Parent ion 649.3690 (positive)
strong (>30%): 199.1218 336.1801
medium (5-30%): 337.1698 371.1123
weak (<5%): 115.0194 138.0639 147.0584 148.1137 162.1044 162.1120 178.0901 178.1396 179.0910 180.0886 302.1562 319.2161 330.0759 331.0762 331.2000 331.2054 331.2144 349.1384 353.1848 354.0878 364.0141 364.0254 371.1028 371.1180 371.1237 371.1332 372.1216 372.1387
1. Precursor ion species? [2M+Na]+
2. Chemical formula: C17H23N5O
3. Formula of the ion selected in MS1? C34H46N10NaO2+
4. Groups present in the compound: aniline nitrogen, urea, benzene ring, pyrazole
5. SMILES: CCn1cc(NC(=O)N2Cc3ccccc3N(C)CC2C)cn1
6. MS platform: Bruker timsTOF Pro 2
7. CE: stepped 20/40/60 eV
8. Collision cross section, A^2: 245.4
